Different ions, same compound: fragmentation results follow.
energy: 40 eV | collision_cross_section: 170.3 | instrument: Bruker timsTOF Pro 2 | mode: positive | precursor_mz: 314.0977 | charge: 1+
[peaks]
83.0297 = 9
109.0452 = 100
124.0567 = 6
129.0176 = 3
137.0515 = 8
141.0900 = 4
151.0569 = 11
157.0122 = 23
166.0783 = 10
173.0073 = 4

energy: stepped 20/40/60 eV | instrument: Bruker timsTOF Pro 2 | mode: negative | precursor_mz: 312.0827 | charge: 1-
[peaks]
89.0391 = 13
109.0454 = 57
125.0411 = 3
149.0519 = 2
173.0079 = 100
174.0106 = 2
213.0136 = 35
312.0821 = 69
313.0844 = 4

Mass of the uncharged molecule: 313.0904 from 314.0977 as [M+H]+; 313.0900 from 312.0827 as [M-H]-.
Q: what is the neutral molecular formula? C13H16FN3O3S. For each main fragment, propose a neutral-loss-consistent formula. from the [M-H]- precursor, 173.0079 C7H6FO2S-; 109.0454 C7H6F-; 89.0391 C7H5-. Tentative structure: Cc1ccc(S(=O)(=O)Nc2noc(C(C)(C)C)n2)cc1F. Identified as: N-(5-tert-butyl-1,2,4-oxadiazol-3-yl)-3-fluoro-4-methylbenzene-1-sulfonamide.
